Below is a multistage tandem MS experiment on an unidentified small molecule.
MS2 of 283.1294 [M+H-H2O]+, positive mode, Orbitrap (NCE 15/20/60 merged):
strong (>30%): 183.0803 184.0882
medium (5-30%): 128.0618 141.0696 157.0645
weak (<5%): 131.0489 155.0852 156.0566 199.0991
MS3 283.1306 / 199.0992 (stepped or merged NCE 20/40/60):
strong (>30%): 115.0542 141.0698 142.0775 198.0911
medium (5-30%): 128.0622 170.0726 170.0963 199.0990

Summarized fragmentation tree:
C14H15N6O+, minus CH2N5 gives C13H13NO+
1. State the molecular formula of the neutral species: C14H16N6O2
2. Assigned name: 1-[4-(5-{[(5-amino-1H-tetraazol-1-yl)amino]methyl}-2-furyl)phenyl]ethanol
3. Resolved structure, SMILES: CC(O)c1ccc(-c2ccc(CNn3nnnc3N)o2)cc1
